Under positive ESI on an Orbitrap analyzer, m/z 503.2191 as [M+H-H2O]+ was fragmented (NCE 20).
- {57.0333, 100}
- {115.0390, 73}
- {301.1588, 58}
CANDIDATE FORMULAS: C28H37ClO7 (-0.8 ppm), C25H37ClF3N2O2P (-1.8 ppm), C22H38ClF4N2O3P (-4.0 ppm), C24H30F2N6O5 (-4.2 ppm), C23H38F5O3PS (+4.7 ppm); 173 CHNOPSFCl formulas within 5 ppm
FORMULA: C28H37ClO7
FRAGMENTS: 115.0390 C5H7O3+, 57.0333 C3H5O+
RDBE: 10
GROUPS: ester, ketone, alcohol, steroid-type tetracycle
SMILES: CCC(=O)OCC(=O)C1(OC(=O)CC)C(C)CC2C3CCC4=CC(=O)C=CC4(C)C3(Cl)C(O)CC21C
NAME: Beclomethasone dipropionate
